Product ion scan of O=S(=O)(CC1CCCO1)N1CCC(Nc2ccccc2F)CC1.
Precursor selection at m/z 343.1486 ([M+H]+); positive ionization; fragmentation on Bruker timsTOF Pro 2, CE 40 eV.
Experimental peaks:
- +++ [>30%]: 178.0540 [C6H12NO3S+], 149.0277 [C5H9O3S+], 147.0118 [C5H7O3S+], 85.0660 [C5H9O+], 84.0815 [C5H10N+], 83.0498 [C5H7O+]
- ++ [5-30%]: 168.1388, 148.0428 [C5H10NO2S+], 146.0272 [C5H8NO2S+], 136.0764, 130.0326 [C5H8NOS+], 114.0925, 112.0565 [C6H7FN+], 98.0607, 96.0815, 93.0345, 83.0732 [C5H9N+], 82.0657 [C5H8N+], 71.0501 [C4H7O+], 67.0552 [C5H7+]
CCS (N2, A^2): 174.2
